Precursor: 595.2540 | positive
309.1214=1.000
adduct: [2M+Na]+
formula: C16H18N2O3
fragments: 309.1214 C16H18N2NaO3+
instrument: Bruker timsTOF Pro 2
collision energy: 20 eV
ccs: 244.6
